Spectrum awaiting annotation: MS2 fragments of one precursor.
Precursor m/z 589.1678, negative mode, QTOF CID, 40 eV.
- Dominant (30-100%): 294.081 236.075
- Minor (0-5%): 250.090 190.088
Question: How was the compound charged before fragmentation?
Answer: [2M-H]-
Question: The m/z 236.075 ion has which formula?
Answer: C12H14NO2S-
Question: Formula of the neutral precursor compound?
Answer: C14H17NO4S
Question: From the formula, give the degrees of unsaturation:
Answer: 7
Question: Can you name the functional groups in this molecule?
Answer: carboxylic acid, amide, thioether, benzene ring
Question: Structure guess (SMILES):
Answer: CC1CN(C(=O)c2cccc(OCC(=O)O)c2)CCS1
